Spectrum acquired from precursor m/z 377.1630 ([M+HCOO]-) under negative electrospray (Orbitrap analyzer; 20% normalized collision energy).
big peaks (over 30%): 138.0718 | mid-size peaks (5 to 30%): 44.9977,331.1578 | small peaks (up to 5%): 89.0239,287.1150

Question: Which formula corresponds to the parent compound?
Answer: C17H21FN4O2
Question: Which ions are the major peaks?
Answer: 331.1578 C17H20FN4O2-; 138.0718 C8H9FN-
Question: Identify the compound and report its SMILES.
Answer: CCc1ccc(NC(=O)Nc2cnn(CC3CCCO3)c2)cc1F
